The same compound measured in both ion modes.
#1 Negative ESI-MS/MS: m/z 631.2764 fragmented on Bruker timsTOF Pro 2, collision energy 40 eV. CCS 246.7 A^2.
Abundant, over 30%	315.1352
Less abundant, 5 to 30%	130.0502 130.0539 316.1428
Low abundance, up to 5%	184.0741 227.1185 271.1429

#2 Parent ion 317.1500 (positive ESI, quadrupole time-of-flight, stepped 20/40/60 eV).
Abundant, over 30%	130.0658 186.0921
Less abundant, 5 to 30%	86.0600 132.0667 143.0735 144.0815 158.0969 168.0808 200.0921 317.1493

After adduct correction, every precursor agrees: 316.1418 from 631.2764 as [2M-H]-; 316.1427 from 317.1500 as [M+H]+.
Question: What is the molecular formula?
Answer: C17H20N2O4
Question: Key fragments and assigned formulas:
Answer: from the [M+H]+ precursor, 186.0921 C12H12NO+; 168.0808 C12H10N+; 144.0815 C10H10N+; 132.0667 C5H10NO3+; 130.0658 C9H8N+
Question: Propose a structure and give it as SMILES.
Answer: O=C(O)C1CN(C(=O)CCCc2c[nH]c3ccccc23)CCO1
